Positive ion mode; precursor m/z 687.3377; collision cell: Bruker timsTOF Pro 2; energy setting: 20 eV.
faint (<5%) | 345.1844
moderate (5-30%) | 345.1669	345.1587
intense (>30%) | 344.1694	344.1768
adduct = [2M+H]+
formula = C17H21N5O3
precursor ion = C34H43N10O6+
